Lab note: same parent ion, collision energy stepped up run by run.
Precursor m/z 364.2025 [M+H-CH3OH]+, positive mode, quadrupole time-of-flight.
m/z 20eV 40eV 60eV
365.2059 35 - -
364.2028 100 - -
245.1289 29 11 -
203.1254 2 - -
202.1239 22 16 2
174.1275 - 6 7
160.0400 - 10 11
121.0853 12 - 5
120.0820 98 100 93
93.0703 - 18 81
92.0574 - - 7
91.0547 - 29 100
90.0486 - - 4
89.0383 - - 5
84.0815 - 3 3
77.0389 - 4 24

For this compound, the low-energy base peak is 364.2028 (C22H26N3O2+) and the high-energy base peak is 91.0547 (C7H7+).
- For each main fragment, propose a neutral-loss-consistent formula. 245.1289 C14H17N2O2+; 202.1239 C13H16NO+; 160.0400 C9H6NO2+; 120.0820 C8H10N+; 93.0703 C7H9+; 91.0547 C7H7+; 77.0389 C6H5+
- Candidate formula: C23H29N3O3
- Any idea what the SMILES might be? COCc1ccccc1CNC(=O)NCc1ccc(C(=O)N2CCCCC2)cc1
